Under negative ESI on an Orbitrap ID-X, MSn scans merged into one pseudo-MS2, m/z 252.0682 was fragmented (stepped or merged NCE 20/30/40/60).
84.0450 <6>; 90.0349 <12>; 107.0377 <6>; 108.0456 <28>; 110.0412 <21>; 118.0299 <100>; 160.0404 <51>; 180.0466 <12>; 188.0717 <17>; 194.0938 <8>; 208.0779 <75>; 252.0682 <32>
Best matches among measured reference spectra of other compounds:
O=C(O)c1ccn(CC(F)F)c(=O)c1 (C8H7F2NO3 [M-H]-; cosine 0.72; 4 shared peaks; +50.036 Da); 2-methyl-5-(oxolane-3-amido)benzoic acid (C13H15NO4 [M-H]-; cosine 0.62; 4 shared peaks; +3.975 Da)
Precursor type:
[M-H]-
Exact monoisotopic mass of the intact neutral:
253.0750
Deduce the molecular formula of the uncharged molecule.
C12H12FNO4
Predicted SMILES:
O=C(O)c1ccc(F)c(NC(=O)C2CCCO2)c1
Identify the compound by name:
4-fluoro-3-[(2S)-oxolane-2-amido]benzoic acid
